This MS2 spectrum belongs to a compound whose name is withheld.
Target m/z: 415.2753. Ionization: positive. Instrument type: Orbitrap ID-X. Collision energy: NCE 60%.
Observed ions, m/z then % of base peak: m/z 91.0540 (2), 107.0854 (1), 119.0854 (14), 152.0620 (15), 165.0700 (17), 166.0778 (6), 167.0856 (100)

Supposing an [M+H]+ ion, M works out to 415.2753 - 1.0073 = 414.2680 Da.
Taking C28H34N2O from the 25 candidates at 5 ppm (+2.2 ppm error, RDBE 13).
Identify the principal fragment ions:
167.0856 C13H11+, loss of C15H24N2O
166.0778 C13H10+, loss of C15H25N2O
165.0700 C13H9+, loss of C15H26N2O
119.0854 C9H11+, loss of C19H24N2O
Interpreted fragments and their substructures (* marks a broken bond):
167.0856 *C(c1ccccc1)c1ccccc1
166.0778 *C(c1ccccc1)c1ccccc1
165.0700 *C(c1ccccc1)c1ccccc1
119.0854 *CCCc1ccccc1
Note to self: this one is c1ccc(C(OCCN2CCN(CCCc3ccccc3)CC2)c2ccccc2)cc1, C28H34N2O.
Structural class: Benzene and substituted derivatives / Diphenylmethanes
